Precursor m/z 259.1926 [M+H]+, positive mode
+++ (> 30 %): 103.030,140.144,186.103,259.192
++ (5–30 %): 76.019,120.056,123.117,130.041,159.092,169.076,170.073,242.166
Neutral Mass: 258.1844
Formula: C15H22N4
Fragments: 186.103 C11H12N3+; 140.144 C9H18N+; 130.041 C7H4N3+; 120.056 C6H6N3+; 103.030 C6H3N2+
Groups: secondary amine; nitrile; pyridine; piperidine
Smiles: CC1(C)CC(Nc2ncccc2C#N)CC(C)(C)N1
Instrument: Bruker timsTOF Pro 2
Collision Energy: stepped 20/40/60 eV
Ccs: 165.7
